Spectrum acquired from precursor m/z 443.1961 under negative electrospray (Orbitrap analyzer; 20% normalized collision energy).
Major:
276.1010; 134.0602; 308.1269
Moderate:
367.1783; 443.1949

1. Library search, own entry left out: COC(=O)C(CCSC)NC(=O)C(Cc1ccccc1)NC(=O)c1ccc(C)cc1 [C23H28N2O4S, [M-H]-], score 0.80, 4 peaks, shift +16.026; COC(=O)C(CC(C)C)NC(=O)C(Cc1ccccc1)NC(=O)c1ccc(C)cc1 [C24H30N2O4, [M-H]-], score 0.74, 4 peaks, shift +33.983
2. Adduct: [M-H]-
3. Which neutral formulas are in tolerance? C25H27F3N2O2 (+2.1 ppm), C16H34Cl2N6O4 (+3.4 ppm), C27H28N2O4 (-3.4 ppm), C20H28ClF3N6 (+4.0 ppm); 80 CHNOPSFCl formulas within 5 ppm
4. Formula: C27H28N2O4
5. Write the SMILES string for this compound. COC(=O)C(Cc1ccccc1)NC(=O)C(Cc1ccccc1)NC(=O)c1ccc(C)cc1
